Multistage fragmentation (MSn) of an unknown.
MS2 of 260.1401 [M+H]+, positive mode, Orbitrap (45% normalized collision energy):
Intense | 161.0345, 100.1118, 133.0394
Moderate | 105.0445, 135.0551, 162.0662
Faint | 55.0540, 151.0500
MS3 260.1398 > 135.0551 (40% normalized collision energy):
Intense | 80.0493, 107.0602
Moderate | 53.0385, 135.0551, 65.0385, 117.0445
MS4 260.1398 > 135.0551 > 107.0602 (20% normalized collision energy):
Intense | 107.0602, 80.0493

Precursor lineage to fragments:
C14H18N3O2+ -(C7H11NO)-> C7H7N2O+ -(CO)-> C6H7N2+
- Give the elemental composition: C14H17N3O2
- In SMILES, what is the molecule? O=C1Cc2c(C(=O)N3CCCCCC3)ccnc2N1
